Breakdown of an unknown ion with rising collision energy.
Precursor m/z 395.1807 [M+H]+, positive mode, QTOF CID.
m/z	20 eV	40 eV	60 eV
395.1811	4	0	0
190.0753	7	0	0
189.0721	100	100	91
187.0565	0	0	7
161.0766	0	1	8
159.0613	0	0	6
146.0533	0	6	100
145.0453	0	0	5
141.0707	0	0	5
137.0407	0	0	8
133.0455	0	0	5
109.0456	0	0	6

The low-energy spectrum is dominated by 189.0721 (C12H10FO+), the high-energy spectrum by 146.0533 (C10H7F+).
{"formula": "C20H27FN2O3S", "smiles": "Cc1c(F)cccc1-c1ccc(CN2CCCC(CN(C)S(C)(=O)=O)C2)o1"}
